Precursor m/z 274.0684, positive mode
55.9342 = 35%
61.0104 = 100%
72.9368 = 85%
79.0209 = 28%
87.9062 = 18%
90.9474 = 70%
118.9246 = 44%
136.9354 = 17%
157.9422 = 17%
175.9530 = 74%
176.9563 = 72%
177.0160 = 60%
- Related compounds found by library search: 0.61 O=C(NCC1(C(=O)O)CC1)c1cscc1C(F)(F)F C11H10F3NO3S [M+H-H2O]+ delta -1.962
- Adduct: [M+H-H2O]+
- Theoretical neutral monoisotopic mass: 291.0718
- Elemental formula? C12H12F3NO4
- Which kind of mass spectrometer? Orbitrap ID-X
- CE: 60% (normalized)
